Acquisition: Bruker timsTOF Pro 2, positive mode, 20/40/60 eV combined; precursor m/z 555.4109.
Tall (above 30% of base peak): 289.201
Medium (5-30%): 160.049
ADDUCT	[2M+Na]+
FORMULA	C14H26N4O
SMILES	Cn1ccnc1CNC(=O)NCC(CC)(CC)CC
